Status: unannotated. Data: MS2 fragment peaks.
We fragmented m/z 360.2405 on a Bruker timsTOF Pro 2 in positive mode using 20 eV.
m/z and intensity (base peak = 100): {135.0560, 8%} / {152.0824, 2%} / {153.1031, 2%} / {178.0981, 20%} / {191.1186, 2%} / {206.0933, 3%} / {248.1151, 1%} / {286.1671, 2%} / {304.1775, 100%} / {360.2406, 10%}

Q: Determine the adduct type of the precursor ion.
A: [M+H]+
Q: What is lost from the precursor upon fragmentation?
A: C4H8 (butene) to 304.1775
Q: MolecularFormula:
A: C19H29N5O2
Q: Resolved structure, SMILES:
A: CC(NC(=O)c1cc(C2CC2)n(C(C)(C)C)n1)c1nc(C(C)(C)C)no1
